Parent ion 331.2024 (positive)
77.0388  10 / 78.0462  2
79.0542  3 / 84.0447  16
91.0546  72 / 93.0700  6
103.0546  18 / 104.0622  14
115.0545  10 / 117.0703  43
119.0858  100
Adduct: [M+H]+. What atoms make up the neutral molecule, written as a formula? C19H26N2O3. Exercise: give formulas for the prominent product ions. 119.0858 C9H11+, 117.0703 C9H9+, 91.0546 C7H7+. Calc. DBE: 8. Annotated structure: Cc1ccc(CCN(CC2CCCO2)C(=O)C2CCC(=O)N2)cc1. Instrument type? Bruker timsTOF Pro 2. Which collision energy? 60 eV. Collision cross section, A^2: 179.0.
